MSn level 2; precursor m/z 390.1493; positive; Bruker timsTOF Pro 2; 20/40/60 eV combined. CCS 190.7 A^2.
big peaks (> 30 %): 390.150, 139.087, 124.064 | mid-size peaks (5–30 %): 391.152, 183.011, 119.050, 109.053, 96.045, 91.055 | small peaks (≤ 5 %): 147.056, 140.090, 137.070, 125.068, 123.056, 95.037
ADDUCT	[M+H]+
FORMULA	C19H23N3O4S
SMILES	CN(C)c1ncccc1OC1CCN(S(=O)(=O)c2ccc3c(c2)COC3)C1
